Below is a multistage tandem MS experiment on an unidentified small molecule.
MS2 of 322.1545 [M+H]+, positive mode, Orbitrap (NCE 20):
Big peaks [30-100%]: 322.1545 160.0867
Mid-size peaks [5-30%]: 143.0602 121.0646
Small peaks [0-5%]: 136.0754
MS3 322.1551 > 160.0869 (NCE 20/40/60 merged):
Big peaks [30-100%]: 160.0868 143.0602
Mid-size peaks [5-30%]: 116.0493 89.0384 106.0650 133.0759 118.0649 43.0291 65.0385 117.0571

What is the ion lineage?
C19H20N3O2+ -(C10H10O2)-> C9H10N3+
{"formula": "C19H19N3O2", "smiles": "COc1ccc(CCC(=O)NN=Cc2c[nH]c3ccccc23)cc1"}
